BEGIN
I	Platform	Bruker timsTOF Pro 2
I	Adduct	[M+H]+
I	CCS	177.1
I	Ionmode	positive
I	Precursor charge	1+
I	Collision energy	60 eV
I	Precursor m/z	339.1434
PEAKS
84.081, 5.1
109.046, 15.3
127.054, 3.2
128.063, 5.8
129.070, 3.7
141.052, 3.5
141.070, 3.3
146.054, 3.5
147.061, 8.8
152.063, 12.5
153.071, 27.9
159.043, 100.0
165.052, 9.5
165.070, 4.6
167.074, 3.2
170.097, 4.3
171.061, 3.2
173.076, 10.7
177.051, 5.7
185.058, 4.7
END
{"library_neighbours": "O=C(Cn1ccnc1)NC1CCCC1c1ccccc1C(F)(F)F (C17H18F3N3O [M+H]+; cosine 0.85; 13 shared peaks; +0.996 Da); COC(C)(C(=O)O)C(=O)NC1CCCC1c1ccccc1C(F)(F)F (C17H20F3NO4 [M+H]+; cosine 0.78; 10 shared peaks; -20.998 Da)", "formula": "C16H17F3N4O", "precursor_ion": "C16H18F3N4O+", "fragments": "185.058 C10H8F3+; 177.051 C11H7F2+; 173.076 C12H10F+; 159.043 C8H6F3+; 84.081 C5H10N+", "groups": "amide, benzene ring, trifluoromethyl", "smiles": "O=C(Cn1ccnn1)NC1CCCC1c1ccccc1C(F)(F)F"}
